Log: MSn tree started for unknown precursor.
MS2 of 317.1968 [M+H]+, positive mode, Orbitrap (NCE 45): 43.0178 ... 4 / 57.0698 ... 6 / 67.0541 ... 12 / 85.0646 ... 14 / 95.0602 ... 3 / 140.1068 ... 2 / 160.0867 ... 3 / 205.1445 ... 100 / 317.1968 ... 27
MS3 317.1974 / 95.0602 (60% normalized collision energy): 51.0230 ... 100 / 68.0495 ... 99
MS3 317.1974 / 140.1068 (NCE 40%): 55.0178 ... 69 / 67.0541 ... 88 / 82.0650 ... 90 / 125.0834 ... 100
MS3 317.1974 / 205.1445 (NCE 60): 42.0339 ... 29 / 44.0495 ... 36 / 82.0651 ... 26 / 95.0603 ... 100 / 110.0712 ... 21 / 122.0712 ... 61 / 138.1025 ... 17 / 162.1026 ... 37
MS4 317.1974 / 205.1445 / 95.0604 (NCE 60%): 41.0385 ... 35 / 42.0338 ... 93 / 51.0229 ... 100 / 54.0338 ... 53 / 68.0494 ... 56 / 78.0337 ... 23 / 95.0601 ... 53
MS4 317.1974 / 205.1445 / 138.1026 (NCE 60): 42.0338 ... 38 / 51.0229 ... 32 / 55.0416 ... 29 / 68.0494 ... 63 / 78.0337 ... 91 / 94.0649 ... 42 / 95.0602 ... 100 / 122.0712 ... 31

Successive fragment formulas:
C17H25N4O2+, minus C12H18N2O2 gives C5H7N2+
C17H25N4O2+, minus C9H11N3O gives C8H14NO+
C17H25N4O2+, minus C6H8O2 gives C11H17N4+, minus C6H10N2 gives C5H7N2+
C17H25N4O2+, minus C6H8O2 gives C11H17N4+, minus C4H5N gives C7H12N3+
Based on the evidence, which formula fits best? C17H24N4O2. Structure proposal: C12CN(C(=O)C3CCOCC3)CC1CN(c1ccc(C)nn1)C2.
